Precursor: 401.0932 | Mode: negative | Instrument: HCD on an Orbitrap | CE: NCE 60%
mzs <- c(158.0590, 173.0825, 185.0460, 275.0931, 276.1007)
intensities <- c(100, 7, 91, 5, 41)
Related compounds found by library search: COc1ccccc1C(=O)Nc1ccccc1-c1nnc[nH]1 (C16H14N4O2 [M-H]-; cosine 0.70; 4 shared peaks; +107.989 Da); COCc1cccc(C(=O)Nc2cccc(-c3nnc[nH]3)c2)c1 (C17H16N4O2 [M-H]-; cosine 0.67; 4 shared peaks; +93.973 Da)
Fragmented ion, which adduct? [M+HCOO]-
Neutral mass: 356.0943
Chemical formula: C17H16N4O3S
Q: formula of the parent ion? C18H17N4O5S-
RDB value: 12
Any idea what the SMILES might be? CS(=O)(=O)Cc1ccc(C(=O)Nc2cccc(-c3ncn[nH]3)c2)cc1
